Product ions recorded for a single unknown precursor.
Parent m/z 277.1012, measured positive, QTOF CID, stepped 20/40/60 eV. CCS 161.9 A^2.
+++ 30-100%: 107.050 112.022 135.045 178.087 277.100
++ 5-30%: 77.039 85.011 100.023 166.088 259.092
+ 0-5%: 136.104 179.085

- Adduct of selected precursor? [M+H]+
- Give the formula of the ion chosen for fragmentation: C14H17N2O2S+
- The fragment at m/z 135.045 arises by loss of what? C6H10N2S
- What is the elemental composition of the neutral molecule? C14H16N2O2S
- In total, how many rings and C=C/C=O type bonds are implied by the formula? 8
- Name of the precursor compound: 4-({methyl[(4-methyl-1,3-thiazol-5-yl)methyl]amino}methyl)benzoic acid
- SMILES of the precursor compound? Cc1ncsc1CN(C)Cc1ccc(C(=O)O)cc1
